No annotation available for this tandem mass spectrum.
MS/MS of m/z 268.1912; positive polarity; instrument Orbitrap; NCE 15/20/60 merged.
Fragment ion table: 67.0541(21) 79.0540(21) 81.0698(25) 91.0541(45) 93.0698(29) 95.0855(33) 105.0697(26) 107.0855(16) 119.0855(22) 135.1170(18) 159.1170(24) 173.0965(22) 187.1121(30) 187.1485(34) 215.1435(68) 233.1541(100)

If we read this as [M+NH4]+, the neutral should be 268.1912 - 18.0338 = 250.1574 Da.
5 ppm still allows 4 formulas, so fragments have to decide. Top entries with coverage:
C8H22N6OS -0.8 ppm, 19%
C15H22O3 +1.9 ppm, 48%
C12H23FO4 -2.7 ppm, 0%
m/z 119.0855 -> C9H11+ (from C15H22O3); no match within C8H22N6OS.
The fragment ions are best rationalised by C15H22O3 (delta +1.9 ppm, RDBE 5).
Can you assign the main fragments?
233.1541 C15H21O2+, loss of H5NO
215.1435 C15H19O+, loss of H7NO2
187.1485 C14H19+, loss of CH7NO3
187.1121 C13H15O+, loss of C2H11NO2
95.0855 C7H11+, loss of C8H15NO3
93.0698 C7H9+, loss of C8H17NO3
91.0541 C7H7+, loss of C8H19NO3
Fragment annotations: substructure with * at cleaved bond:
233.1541 *C(C)(C=C)CCC=C(C)C1CC=C(C)C(=O)O1
Compound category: Lipids and lipid-like molecules > Prenol lipids > Terpene lactones
Everything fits C=CC(C)(O)CCC=C(C)C1CC=C(C)C(=O)O1, a C15H22O3 molecule.
